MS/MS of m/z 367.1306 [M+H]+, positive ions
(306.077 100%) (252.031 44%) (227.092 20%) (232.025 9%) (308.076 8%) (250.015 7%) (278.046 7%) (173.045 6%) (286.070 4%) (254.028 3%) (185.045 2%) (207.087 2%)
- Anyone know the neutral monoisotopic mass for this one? 366.1225
- Suggest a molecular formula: C15H21F3N2O3S
- Proposed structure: C1(NCCO)CCN(c2ccc(S(C)(=O)=O)cc2C(F)(F)F)CC1
- Which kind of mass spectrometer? Bruker timsTOF Pro 2
- Energy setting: 40 eV
- CCS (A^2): 182.6
